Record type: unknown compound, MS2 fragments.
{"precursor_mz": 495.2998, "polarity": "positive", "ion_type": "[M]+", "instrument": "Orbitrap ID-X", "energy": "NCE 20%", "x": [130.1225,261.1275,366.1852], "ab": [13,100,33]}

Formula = C33H39N2O2+
Class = Benzene and substituted derivatives / Anilides
Smiles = Cc1ccc(-c2ccc3c(c2)C=C(C(=O)Nc2ccc(C[N+](C)(C)C4CCOCC4)cc2)CCC3)cc1
